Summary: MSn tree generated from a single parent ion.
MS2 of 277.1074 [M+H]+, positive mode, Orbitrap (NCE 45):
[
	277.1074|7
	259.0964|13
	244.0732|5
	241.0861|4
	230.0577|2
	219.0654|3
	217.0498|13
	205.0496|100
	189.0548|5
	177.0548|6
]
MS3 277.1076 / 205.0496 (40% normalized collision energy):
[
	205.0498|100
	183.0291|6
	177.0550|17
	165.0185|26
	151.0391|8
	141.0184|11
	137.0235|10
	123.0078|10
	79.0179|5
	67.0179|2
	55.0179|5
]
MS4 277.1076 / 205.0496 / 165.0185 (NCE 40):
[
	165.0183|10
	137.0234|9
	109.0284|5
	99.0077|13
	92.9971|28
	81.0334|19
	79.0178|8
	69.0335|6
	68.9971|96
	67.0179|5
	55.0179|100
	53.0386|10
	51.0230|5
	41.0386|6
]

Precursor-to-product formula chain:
C15H17O5+, minus C4H8O gives C11H9O4+, minus C3H4 gives C8H5O4+
Formula	C15H16O5
Class	Benzopyrans / 1-benzopyrans
Smiles	Cc1cc(=O)c2c(O)c3c(cc2o1)OC(C(C)(C)O)C3
Name	Visammiol
